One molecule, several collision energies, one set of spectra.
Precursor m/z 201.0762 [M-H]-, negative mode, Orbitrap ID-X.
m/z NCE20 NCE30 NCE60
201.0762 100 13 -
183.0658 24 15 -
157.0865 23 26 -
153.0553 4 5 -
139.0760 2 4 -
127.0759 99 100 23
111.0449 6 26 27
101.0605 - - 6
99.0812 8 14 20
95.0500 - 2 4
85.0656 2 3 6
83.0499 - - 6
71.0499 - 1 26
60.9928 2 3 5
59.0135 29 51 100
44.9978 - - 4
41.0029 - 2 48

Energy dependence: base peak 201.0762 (C9H13O5-) at low CE -> 59.0135 (C2H3O2-) at high CE.
Formula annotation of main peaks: 183.0658 C9H11O4-, 157.0865 C8H13O3-, 127.0759 C7H11O2-, 111.0449 C6H7O2-, 99.0812 C6H11O-, 71.0499 C4H7O-, 59.0135 C2H3O2-, 41.0029 C2HO-
Neutral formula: C9H14O5
What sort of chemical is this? Gamma butyrolactones
Tentative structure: O1CC(C(=O)O)(C(C)(O)CC)CC1=O
